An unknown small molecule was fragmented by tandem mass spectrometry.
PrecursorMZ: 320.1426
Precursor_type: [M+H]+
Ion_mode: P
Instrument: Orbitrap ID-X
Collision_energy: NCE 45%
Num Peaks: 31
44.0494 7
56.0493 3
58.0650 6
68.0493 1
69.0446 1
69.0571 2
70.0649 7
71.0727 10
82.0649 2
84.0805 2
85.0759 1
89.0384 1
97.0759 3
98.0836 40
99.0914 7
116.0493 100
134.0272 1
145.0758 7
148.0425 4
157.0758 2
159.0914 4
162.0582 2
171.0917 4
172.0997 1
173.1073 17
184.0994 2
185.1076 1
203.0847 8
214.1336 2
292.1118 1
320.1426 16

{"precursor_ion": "C16H22N3O2S+", "fragments": "173.1073 C11H13N2+, 116.0493 C8H6N+, 98.0836 C5H10N2+", "formula": "C16H21N3O2S", "smiles": "c1(CN2CCCN(S(=O)(=O)C3CC3)CC2)cccc(C#N)c1"}
